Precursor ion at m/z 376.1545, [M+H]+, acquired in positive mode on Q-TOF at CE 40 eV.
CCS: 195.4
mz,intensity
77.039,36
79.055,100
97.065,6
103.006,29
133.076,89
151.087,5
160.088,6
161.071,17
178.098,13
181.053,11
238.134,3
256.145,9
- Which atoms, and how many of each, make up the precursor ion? C18H23ClN5O2+
- Determine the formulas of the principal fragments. 133.076 C8H9N2+, 79.055 C6H7+, 77.039 C6H5+
- Assign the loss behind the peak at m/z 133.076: C10H14ClN3O2
- Predicted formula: C18H22ClN5O2
- Give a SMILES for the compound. O=C(NC1CC(Cn2cc(Cl)cn2)CC1O)c1cnc2c(n1)CCCC2
